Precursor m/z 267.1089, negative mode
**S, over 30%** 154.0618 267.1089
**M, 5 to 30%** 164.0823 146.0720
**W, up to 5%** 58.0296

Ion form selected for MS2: [M-H]-
Mass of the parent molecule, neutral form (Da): 268.1172
Candidate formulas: C13H23Cl2F (+0.3 ppm), C10H20O8 (+1.3 ppm), C12H17FN4S (+1.4 ppm), C10H19F2N2O2P (+3.6 ppm), C11H16N4O4 (-3.6 ppm); 8 CHNOPSFCl formulas within 5 ppm
What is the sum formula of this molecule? C11H16N4O4
Identify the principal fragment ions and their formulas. 164.0823 C8H10N3O-, 154.0618 C6H8N3O2-, 146.0720 C8H8N3-, 58.0296 C2H4NO-
Which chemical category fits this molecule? Hybrid peptides
Predicted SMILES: CC(=O)NCCC(=O)NC(Cc1cnc[nH]1)C(=O)O
Record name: Acetylcarnosine
Instrument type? Orbitrap ID-X
Energy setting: NCE 20
